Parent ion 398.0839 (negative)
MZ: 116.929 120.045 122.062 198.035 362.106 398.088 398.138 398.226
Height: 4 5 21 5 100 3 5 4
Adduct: [M+Cl]-
Candidate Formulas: C11H21N7O3S2 (-0.6 ppm), C18H19ClFN3O2 (-1.3 ppm), C13H25ClF2NO4P (-9.0 ppm); 94 CHNOPSFCl formulas within 10 ppm
Formula: C18H19ClFN3O2
Fragments: 362.106 C18H18ClFN3O2-; 120.045 C7H6NO-
Name: N-[1-(4-chloro-2-fluorophenyl)pyrrolidin-3-yl]-4,5,6,7-tetrahydro-2,1-benzoxazole-3-carboxamide
Smiles: O=C(NC1CCN(c2ccc(Cl)cc2F)C1)c1onc2c1CCCC2
Instrument: Bruker timsTOF Pro 2
Collision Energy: stepped 20/40/60 eV
Ccs: 194.7
